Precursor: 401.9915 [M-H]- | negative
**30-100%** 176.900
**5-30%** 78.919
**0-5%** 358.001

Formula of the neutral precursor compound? C17H14BrN3O2S. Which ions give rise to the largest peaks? 358.001 C16H13BrN3S-, 176.900 C2BrN3S-, 78.919 Br-. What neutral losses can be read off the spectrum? CO2 (carbon dioxide) to 358.001. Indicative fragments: 78.919 = bromide. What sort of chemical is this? Azoles / Triazoles. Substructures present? carboxylic acid; thioether; benzene ring; aryl bromide. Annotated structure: O=C(O)CSc1nnc(Br)n1-c1ccc(C2CC2)c2ccccc12. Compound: Lesinurad. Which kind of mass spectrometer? Orbitrap ID-X. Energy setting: NCE 20%.
